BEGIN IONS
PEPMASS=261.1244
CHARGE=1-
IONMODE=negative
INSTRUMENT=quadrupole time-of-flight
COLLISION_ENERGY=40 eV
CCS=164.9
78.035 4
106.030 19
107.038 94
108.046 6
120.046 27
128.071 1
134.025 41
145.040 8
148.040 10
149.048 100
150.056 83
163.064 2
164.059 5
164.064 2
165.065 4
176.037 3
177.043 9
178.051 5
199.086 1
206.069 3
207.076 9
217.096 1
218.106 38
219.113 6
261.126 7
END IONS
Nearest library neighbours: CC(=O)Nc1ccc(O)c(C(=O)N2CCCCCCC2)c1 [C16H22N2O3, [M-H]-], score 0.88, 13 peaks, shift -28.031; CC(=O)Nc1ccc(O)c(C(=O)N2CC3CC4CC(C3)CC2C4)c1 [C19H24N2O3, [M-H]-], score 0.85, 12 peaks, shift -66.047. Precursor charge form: [M-H]-. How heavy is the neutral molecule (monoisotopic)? 262.1317. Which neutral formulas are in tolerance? C14H18N2O3 (-0.3 ppm), C12H20F2N2S (+0.6 ppm), C9H19ClN6O (+3.0 ppm), C7H15FN8O2 (+5.6 ppm), C12H23O4P (-6.6 ppm); 14 CHNOPSFCl formulas within 10 ppm. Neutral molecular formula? C14H18N2O3. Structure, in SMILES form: CC(=O)Nc1ccc(O)c(C(=O)N(C)CC2CC2)c1.
